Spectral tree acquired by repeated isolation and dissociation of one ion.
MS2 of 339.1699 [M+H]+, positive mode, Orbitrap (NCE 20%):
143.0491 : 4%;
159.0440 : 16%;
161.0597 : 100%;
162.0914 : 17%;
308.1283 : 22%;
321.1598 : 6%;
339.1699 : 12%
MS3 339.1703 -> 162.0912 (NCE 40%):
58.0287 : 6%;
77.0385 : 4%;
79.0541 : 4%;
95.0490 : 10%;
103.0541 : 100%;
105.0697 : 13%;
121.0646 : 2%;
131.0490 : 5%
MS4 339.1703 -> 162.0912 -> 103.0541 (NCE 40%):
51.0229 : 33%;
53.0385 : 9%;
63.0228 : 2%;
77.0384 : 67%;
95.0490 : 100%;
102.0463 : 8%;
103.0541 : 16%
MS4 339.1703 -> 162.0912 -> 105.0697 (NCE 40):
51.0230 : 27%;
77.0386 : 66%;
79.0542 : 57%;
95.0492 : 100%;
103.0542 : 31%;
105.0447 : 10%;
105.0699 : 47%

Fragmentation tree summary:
C20H23N2O3+ -(C10H11NO2)-> C10H12NO+ -(C2H5NO)-> C8H7+
C20H23N2O3+ -(C10H11NO2)-> C10H12NO+ -(C2H3NO)-> C8H9+
formula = C20H22N2O3
smiles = CNC(=O)c1cccc(CCNC(=O)c2cccc3c2CCOC3)c1
